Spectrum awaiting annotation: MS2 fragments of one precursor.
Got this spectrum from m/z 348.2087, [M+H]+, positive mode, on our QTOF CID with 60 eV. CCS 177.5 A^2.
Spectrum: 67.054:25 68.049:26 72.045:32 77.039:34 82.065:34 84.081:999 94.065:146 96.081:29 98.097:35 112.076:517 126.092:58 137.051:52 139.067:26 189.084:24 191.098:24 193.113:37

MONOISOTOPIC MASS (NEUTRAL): 347.2009
What's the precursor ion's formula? C19H27FN3O2+
For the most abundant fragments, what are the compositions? 112.076 C6H10NO+, 94.065 C6H8N+, 84.081 C5H10N+
Write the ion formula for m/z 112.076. C6H10NO+
Which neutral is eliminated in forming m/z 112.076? C13H17FN2O
Which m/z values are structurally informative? 84.081 = tetrahydropyridinium (piperidine type), 77.039 = phenyl
Provide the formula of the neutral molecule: C19H26FN3O2
Calc. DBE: 8
Groups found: amide, aniline nitrogen, benzene ring, piperidine, aryl fluoride
Q: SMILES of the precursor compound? CC(=O)N1CCC(C(=O)Nc2cc(F)ccc2N2CCCCC2)CC1
